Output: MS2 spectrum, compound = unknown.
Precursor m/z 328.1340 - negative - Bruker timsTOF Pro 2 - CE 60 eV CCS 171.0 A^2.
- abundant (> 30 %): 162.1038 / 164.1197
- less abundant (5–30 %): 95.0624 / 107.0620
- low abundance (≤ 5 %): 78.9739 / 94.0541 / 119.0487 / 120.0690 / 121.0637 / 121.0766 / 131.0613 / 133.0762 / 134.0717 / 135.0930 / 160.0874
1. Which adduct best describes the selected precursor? [M-H]-
2. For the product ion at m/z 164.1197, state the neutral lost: C5H8O4S
3. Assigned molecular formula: C14H23N3O4S
4. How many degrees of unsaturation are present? 5
5. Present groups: carboxylic acid, sulfonamide, piperidine, imidazole
6. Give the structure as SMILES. Cc1nc(C2CCCN(S(=O)(=O)CC(C)C)C2)[nH]c1C(=O)O
